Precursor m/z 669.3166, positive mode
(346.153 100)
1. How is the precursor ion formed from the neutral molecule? [2M+Na]+
2. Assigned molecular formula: C19H21N3O2
3. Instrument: Bruker timsTOF Pro 2
4. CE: 40 eV
5. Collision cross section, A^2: 259.1
